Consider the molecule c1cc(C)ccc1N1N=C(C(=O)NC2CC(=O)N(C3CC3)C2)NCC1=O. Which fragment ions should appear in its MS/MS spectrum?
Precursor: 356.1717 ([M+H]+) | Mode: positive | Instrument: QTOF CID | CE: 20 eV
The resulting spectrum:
mz 124.077 intensity 100.0 "C7H10NO+"
mz 356.172 intensity 56.1 "C18H22N5O3+"
mz 96.082 intensity 13.7 "C6H10N+"
mz 233.104 intensity 8.9 "C11H13N4O2+"
mz 223.120 intensity 8.9 "C10H15N4O2+"
mz 140.084 intensity 6.9 "C6H10N3O+"
mz 100.051 intensity 3.9 "C3H6N3O+"
mz 314.162 intensity 3.5 "C16H20N5O2+"
mz 167.083 intensity 2.5 "C8H11N2O2+"
mz 194.094 intensity 2.0 "C9H12N3O2+"
Ion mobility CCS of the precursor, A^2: 197.5
